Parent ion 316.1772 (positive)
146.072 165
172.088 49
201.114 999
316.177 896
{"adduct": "[M+H]+", "formula": "C16H21N5O2", "precursor_ion": "C16H22N5O2+", "groups": "amide, tertiary amine, nitrile, pyridine, piperazine, morpholine", "smiles": "N#Cc1ccnc(N2CCN(CC(=O)N3CCOCC3)CC2)c1", "instrument": "Bruker timsTOF Pro 2", "collision_energy": "20 eV", "ccs": "184.1"}
